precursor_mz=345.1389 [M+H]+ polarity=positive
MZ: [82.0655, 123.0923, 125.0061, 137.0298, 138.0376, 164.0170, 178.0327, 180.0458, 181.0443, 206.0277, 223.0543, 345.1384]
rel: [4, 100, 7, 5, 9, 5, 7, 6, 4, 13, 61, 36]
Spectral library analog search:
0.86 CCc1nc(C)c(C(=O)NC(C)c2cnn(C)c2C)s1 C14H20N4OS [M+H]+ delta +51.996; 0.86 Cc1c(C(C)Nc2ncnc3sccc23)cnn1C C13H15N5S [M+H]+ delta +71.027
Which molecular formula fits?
C17H20N4O2S
Annotate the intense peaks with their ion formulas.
223.0543 C10H11N2O2S+, 206.0277 C10H8NO2S+, 181.0443 C8H9N2OS+, 178.0327 C9H8NOS+, 164.0170 C8H6NOS+, 138.0376 C7H8NS+, 137.0298 C7H7NS+, 123.0923 C7H11N2+
Give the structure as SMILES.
c1cc(C)oc1-c1nc(C)c(C(=O)NC(C)c2cnn(C)c2C)s1
Which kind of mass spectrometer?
Bruker timsTOF Pro 2
Which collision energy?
20/40/60 eV combined
Collision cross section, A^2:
192.7
